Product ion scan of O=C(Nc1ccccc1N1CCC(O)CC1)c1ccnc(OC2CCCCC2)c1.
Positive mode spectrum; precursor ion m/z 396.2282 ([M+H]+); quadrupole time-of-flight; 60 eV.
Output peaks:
(94.0290, 56) <C5H4NO+> / (118.0529, 22) <C7H6N2+> / (119.0610, 36) <C7H7N2+> / (122.0240, 59) <C6H4NO2+> / (132.0692, 19) <C8H8N2+> / (133.0764, 25) <C8H9N2+> / (145.0767, 21) <C9H9N2+> / (169.0767, 80) <C11H9N2+> / (173.1080, 100) <C11H13N2+> / (175.0870, 11) <C10H11N2O+> / (224.0826, 18) <C13H10N3O+> / (278.1293, 13) <C17H16N3O+>
Collision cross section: 209.4
